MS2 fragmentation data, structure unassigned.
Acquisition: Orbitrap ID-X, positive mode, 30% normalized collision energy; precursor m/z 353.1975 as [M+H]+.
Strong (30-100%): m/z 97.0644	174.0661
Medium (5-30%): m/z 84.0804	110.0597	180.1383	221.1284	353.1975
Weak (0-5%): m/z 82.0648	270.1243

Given [M+H]+, one obtains M = 353.1975 - 1.0073 = 352.1902 Da.
Mass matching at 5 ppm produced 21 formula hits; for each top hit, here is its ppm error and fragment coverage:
C20H24N4O2 +0.8 ppm, 100%
C10H22F2N10O2 +2.0 ppm, 56%
C17H25FN4O3 -2.4 ppm, 100%
Rather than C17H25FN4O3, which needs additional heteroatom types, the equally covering C20H24N4O2 is selected (+0.8 ppm, RDBE 11).
Fragment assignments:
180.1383 C11H18NO+, loss of C9H7N3O
174.0661 C9H8N3O+, loss of C11H17NO
110.0597 C6H8NO+, loss of C14H17N3O
97.0644 C6H9O+, loss of C14H16N4O
84.0804 C5H10N+, loss of C15H15N3O2; tetrahydropyridinium (piperidine type)
Bond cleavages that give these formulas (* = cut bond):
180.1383 *C1CCN(C(=O)C2CC2(C)C)CC1
174.0661 *Oc1ncc(-c2ccncc2)cn1
97.0644 *C(=O)C1CC1(C)C
84.0804 *C1CCN(*)CC1
Compound: 2-{[1-(2,2-dimethylcyclopropanecarbonyl)piperidin-4-yl]oxy}-5-(pyridin-4-yl)pyrimidine. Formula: C20H24N4O2. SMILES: CC1(C)CC1C(=O)N1CCC(Oc2ncc(-c3ccncc3)cn2)CC1.
The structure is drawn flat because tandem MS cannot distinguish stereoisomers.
